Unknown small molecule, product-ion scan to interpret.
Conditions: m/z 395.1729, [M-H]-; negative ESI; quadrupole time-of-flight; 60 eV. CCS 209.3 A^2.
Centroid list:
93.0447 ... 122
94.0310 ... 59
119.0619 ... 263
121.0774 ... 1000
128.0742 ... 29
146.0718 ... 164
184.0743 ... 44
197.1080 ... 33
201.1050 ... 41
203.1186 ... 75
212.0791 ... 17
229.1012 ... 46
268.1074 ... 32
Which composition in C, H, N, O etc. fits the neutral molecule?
C21H24N4O4
Can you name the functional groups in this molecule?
carboxylic acid; amide; benzene ring; piperidine; pyrazole
Output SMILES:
O=C(Nc1cccc(C(=O)N2CCCCC2C(=O)O)c1)c1n[nH]c2c1CCCC2
Give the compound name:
1-[3-(4,5,6,7-tetrahydro-1H-indazole-3-amido)benzoyl]piperidine-2-carboxylic acid
